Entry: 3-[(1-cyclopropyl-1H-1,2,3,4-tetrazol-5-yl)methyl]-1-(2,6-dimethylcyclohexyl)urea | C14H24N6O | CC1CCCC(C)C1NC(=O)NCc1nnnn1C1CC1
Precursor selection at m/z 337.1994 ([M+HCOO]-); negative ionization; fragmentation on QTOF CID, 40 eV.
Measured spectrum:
81.0455 (int. 100) C4H5N2- | 98.0469 (int. 93) C2H4N5- | 181.1347 (int. 36) C10H17N2O- | 154.1242 (int. 7) C9H16NO- | 251.1639 (int. 5) | 124.0249 (int. 4) C3H2N5O- | 181.0232 (int. 2) | 82.0420 (int. 2)
Ion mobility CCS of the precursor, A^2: 178.6
